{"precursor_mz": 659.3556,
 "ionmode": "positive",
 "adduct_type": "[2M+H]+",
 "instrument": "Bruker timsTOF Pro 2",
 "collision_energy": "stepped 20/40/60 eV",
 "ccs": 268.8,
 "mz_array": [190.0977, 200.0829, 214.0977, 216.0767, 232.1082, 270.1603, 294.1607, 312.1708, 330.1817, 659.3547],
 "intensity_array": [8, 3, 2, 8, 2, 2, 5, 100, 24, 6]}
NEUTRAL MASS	329.1739
FORMULA	C18H23N3O3
PRECURSOR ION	C36H47N6O6+
SMILES	Cc1c[nH]c(=O)n1-c1cccc(NC(=O)CC2(O)CCCCC2)c1
NAME	2-(1-hydroxycyclohexyl)-N-[3-(5-methyl-2-oxo-2,3-dihydro-1H-imidazol-1-yl)phenyl]acetamide
